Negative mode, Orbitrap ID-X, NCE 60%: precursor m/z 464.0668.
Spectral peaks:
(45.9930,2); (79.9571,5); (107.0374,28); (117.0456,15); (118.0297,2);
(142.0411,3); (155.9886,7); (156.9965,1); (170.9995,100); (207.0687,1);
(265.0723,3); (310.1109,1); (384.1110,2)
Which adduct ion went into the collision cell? [M-H]-. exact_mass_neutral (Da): 465.0743. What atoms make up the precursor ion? C21H14N5O6S-. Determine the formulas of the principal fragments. 155.9886 C6H4O3S-; 79.9571 O3S-. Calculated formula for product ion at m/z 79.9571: O3S-. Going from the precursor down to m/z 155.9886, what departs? C15H10N5O3. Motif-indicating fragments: 79.9571 = SO3 radical anion. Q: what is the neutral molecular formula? C21H15N5O6S. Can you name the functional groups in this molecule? nitro; sulfonic acid; benzene ring; pyrazole. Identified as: PHPS1. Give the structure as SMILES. c1cc([N+](=O)[O-])ccc1-c1[nH]n(-c2ccccc2)c(=O)c1N=Nc1ccc(S(=O)(=O)O)cc1.
